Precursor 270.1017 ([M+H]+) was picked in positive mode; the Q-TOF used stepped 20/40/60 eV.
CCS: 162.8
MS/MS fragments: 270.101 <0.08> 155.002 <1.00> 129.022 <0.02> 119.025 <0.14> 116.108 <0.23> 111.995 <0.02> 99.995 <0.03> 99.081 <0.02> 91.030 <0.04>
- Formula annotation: C12H16ClN3O2
- What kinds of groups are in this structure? alcohol; urea; pyridine; pyrrolidine; aryl chloride
- Output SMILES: CC1(CO)CCCN1C(=O)Nc1cncc(Cl)c1
